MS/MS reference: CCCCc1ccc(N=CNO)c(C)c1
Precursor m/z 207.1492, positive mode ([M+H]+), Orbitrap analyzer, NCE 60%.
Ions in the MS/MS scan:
m/e: 130.0651 120.0807 175.1234 147.0918 132.0682 118.0651 189.1391 119.0604 57.0698
height: 999 208 152 76 70 65 39 30 20
